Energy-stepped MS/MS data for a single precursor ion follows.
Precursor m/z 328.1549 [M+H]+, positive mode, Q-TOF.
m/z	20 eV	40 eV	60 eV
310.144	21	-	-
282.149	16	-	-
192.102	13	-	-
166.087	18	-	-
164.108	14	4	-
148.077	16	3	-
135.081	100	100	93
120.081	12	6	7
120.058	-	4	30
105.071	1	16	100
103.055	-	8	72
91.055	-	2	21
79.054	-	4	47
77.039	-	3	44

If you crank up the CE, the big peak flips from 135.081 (C9H11O+) to 105.071 (C8H9+).
Question: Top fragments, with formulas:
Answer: 310.144 C19H20NO3+; 282.149 C18H20NO2+; 192.102 C11H14NO2+; 166.087 C9H12NO2+; 164.108 C10H14NO+; 148.077 C9H10NO+; 135.081 C9H11O+; 120.081 C8H10N+
Question: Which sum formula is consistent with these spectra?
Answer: C19H21NO4
Question: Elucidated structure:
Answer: c1cc(OC)ccc1C(C)C(=O)NCC(C(=O)O)c1ccccc1
